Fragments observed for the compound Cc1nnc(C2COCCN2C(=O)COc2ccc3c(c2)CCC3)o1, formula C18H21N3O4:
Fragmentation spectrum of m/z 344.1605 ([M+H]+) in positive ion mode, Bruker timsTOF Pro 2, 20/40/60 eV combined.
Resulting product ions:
strong (>30%): 147.081 117.071 231.113
medium (5-30%): 115.055 91.055 119.086 344.161 86.060 260.129 127.063 98.061 182.093
weak (<5%): 210.088 175.076 145.077 70.029 85.040 170.093 85.052
